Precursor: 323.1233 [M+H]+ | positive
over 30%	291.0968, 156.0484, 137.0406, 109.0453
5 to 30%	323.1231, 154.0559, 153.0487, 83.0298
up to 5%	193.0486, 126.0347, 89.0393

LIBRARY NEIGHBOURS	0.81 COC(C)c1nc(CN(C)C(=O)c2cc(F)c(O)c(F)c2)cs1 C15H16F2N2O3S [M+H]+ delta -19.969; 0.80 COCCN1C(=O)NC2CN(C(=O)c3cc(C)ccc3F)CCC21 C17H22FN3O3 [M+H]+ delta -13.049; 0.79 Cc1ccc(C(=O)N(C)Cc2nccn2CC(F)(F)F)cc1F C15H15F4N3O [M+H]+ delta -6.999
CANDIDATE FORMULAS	C14H13F3N6 (+2.0 ppm), C16H19FN2O2S (+2.8 ppm), C9H19F4N4O2P (-6.7 ppm), C10H20Cl2N8 (-8.6 ppm); 62 CHNOPSFCl formulas within 10 ppm
FORMULA	C16H19FN2O2S
PRECURSOR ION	C16H20FN2O2S+
FRAGMENTS	291.0968 C15H16FN2OS+; 154.0559 C7H10N2S+; 137.0406 C8H6FO+; 109.0453 C7H6F+
DIAGNOSTIC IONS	109.0453 = fluorobenzyl
GROUPS	amide; methoxy; benzene ring; thiazole; aryl fluoride
SMILES	c1c(C(=O)N(C)Cc2csc(C(C)OC)n2)ccc(F)c1C
INSTRUMENT	Bruker timsTOF Pro 2
COLLISION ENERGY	20/40/60 eV combined
CCS	175.8
